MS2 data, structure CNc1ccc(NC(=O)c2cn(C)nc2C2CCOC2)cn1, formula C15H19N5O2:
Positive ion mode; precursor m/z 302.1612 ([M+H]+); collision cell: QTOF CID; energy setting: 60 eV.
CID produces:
big peaks [>30%] at m/z 109.064; 123.056 [C6H7N2O+]; 124.087 [C6H10N3+].
mid-size peaks [5-30%] at m/z 77.040; 80.050 [C5H6N+]; 82.053 [C4H6N2+]; 83.061 [C4H7N2+]; 92.050 [C6H6N+]; 95.061 [C5H7N2+]; 106.066 [C7H8N+]; 118.053 [C7H6N2+]; 119.060 [C7H7N2+]; 121.077 [C7H9N2+]; 123.092 [C7H11N2+]; 133.077 [C8H9N2+]; 135.044; 150.067 [C7H8N3O+]; 151.087 [C8H11N2O+].
small peaks [<5%] at m/z 82.029; 148.052 [C7H6N3O+].
Collision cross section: 172.9
